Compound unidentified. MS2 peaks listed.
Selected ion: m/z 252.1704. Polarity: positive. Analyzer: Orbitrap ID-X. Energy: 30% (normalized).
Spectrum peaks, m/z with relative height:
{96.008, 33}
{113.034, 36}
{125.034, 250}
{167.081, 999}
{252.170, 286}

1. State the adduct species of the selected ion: [M+H]+
2. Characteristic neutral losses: C5H11N (piperidine) to 167.081
3. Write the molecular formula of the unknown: C13H21N3O2
4. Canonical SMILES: CC(CNC(=O)c1cocn1)CN1CCCCC1
